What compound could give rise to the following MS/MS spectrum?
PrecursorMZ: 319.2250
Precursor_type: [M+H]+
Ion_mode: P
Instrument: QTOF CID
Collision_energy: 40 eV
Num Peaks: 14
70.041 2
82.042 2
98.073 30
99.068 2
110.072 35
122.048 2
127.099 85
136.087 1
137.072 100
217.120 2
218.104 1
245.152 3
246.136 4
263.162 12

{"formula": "C16H26N6O", "smiles": "CCn1cnnc1CNC(=O)c1cc(C(C)C)n(C(C)(C)C)n1"}
